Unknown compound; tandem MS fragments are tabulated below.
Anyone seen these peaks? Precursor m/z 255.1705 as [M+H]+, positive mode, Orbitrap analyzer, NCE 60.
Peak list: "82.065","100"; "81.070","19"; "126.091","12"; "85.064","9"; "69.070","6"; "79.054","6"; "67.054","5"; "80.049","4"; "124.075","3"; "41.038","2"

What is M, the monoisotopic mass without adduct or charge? 254.1630
Which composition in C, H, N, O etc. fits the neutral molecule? C13H22N2O3
IHD? 4
Resolved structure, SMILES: O=C(O)CCC1CCN(C(=O)NC2CCCC2)C1
